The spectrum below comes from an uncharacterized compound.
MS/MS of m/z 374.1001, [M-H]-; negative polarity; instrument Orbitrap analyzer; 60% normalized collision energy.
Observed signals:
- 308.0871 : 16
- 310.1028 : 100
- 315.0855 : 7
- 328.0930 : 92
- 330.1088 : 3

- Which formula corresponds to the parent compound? C23H15F2NO2
- In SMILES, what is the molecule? Cc1c(-c2ccc(-c3ccccc3F)cc2)nc2ccc(F)cc2c1C(=O)O
- Structure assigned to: Brequinar
